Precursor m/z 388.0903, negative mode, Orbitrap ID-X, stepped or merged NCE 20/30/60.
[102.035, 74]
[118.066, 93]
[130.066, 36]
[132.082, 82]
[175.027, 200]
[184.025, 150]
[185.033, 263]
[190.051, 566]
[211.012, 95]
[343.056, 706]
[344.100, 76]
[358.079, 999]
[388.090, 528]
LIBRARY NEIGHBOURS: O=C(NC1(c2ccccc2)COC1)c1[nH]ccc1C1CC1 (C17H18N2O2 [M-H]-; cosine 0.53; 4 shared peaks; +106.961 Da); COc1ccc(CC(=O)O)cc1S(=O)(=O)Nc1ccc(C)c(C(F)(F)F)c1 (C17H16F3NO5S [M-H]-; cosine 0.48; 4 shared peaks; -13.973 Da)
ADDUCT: [M-H]-
FORMULA: C19H14F3N3O3
NEUTRAL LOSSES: CH2O (formaldehyde) to 358.079
SMILES: CN1C(=O)N(c2ccc(C#N)c(C(F)(F)F)c2)C(=O)C1(CO)c1ccccc1
